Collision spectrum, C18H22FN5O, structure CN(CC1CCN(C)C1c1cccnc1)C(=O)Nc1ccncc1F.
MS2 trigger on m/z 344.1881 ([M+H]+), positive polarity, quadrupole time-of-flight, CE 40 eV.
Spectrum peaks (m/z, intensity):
80.0509 / 4%
84.0820 / 10%
96.0819 / 10%
106.0662 / 5%
120.0818 / 33%
130.0661 / 7%
132.0818 / 14%
139.0313 / 100%
163.1241 / 29%
173.1079 / 5%
175.1239 / 16%
206.1658 / 4%
CCS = 183.3
